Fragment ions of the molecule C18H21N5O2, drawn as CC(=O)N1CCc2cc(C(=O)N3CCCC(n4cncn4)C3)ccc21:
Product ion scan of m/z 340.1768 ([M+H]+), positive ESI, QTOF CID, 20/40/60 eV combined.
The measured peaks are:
- DOMINANT: 146.061 [C9H8NO+], 188.071 [C11H10NO2+]
- INTERMEDIATE: 118.066 [C8H8N+]
- MINOR: 91.054 [C7H7+], 117.058 [C8H7N+], 340.177 [C18H22N5O2+]
Ion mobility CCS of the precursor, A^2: 183.7
